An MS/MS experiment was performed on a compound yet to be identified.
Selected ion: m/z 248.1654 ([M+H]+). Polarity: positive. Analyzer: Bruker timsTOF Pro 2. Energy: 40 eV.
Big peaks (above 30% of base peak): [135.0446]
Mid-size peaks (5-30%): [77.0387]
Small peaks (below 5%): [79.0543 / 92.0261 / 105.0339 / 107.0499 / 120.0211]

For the [M+H]+ case the neutral comes to 248.1654 - 1.0073 = 247.1581 Da.
Note: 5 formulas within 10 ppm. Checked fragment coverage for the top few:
C8H21N7S +0.8 ppm, 84%
C12H22FNO3 -1.0 ppm, 76%
C15H21NO2 +3.6 ppm, 100%
C10H22ClN5 +7.1 ppm, 82%
In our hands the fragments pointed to C15H21NO2: +3.6 ppm, RDBE 6.
My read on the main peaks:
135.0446 C8H7O2+, loss of C7H15N; methylenedioxybenzyl or methoxybenzoyl
92.0261 C6H4O+, loss of C9H18NO
79.0543 C6H7+, loss of C9H15NO2
77.0387 C6H5+, loss of C9H17NO2; phenyl
Confirmed: COc1ccccc1C(=O)NCC1CCCCC1 (C15H21NO2).
Other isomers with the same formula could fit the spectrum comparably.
